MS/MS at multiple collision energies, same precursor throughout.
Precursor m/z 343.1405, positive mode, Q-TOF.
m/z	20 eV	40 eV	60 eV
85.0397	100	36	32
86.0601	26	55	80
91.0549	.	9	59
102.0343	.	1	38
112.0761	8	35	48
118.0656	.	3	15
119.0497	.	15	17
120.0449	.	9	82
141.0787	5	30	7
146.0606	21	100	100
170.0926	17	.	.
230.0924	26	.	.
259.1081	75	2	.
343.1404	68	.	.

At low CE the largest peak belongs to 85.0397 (C3H5N2O+); by high CE, 146.0606 (C9H8NO+) is largest.
ADDUCT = [M+H]+
FORMULA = C17H18N4O4
SMILES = Cc1nnc(C2COCCN2C(=O)C(C)Oc2ccccc2C#N)o1
